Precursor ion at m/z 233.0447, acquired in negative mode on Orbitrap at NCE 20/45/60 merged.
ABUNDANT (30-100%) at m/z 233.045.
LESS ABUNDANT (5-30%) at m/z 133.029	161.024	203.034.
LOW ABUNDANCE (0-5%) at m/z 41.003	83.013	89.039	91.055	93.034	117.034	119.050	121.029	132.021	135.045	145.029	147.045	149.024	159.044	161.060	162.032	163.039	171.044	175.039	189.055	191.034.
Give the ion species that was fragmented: [M-H]-
Major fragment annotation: 203.034 C11H7O4-; 161.024 C9H5O3-; 133.029 C8H5O2-
How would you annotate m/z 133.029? C8H5O2-
Formula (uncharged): C12H10O5
Compound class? Hydroxycoumarins
Enter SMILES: CC(=O)c1cc2c(CO)cc(O)cc2oc1=O
Name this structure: Armillarisin A
